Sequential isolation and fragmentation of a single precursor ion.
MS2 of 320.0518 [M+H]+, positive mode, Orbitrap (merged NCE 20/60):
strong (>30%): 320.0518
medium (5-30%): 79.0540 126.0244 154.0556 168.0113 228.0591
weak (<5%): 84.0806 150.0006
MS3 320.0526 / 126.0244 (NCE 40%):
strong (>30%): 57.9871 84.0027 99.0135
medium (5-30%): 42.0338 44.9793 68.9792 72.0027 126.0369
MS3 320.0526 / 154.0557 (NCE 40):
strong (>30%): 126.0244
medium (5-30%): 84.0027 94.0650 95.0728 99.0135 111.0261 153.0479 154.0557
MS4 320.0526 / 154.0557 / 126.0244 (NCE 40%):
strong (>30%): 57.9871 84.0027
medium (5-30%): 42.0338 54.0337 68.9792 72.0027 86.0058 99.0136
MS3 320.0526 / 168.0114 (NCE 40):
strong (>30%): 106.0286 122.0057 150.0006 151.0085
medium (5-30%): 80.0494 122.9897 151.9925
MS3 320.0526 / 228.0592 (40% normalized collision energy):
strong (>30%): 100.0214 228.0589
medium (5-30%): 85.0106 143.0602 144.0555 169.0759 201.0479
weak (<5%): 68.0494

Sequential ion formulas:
C14H14N3O2S2+, minus C9H8NO2S gives C5H6N2S+
C14H14N3O2S2+, minus C7H4NO2S gives C7H10N2S+, minus C2H4 gives C5H6N2S+
C14H14N3O2S2+, minus C7H8N2S gives C7H6NO2S+
C14H14N3O2S2+, minus C2H4O2S gives C12H10N3S+
{"formula": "C14H13N3O2S2", "smiles": "O=S1(=O)N=C(Nc2nc3c(s2)CCCC3)c2ccccc21"}
